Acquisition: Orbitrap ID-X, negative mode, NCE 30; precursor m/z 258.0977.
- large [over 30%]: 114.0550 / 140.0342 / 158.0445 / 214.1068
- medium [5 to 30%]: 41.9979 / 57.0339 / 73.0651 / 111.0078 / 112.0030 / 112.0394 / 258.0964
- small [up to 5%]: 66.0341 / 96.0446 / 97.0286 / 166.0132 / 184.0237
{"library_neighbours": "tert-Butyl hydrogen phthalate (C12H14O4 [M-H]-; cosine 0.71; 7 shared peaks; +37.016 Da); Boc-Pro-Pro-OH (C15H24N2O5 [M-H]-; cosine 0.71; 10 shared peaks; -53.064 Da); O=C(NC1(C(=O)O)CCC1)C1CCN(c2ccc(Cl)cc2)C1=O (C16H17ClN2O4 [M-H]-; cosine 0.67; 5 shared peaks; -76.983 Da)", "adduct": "[M-H]-", "formula": "C11H17NO6", "fragments": "214.1068 C10H16NO4-, 158.0445 C6H8NO4-, 140.0342 C6H6NO3-, 114.0550 C5H8NO2-, 112.0394 C5H6NO2-, 111.0078 C5H3O3-, 73.0651 C4H9O-, 41.9979 CNO-", "neutral_losses": "CO2 (carbon dioxide) to 214.1068, C5H8O2 (a Boc group, as isobutene + CO2) to 158.0445", "diagnostic_ions": "41.9979 = cyanate", "smiles": "CC(C)(C)OC(=O)N1CCC(C(=O)O)C1C(=O)O"}
